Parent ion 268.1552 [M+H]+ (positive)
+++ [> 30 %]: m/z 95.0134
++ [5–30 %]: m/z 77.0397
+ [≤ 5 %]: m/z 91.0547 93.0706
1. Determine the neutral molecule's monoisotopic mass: 267.1471
2. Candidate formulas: C14H21NO4 (+3.2 ppm), C8H22N5O3P (+7.1 ppm), C14H22ClN3 (-8.6 ppm); 13 CHNOPSFCl formulas within 10 ppm
3. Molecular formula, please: C14H21NO4
4. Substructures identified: amide; alcohol; furan
5. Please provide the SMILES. CCOC1CC(O)(CNC(=O)c2ccco2)C1(C)C
6. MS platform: Bruker timsTOF Pro 2
7. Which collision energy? 60 eV
8. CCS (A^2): 159.8
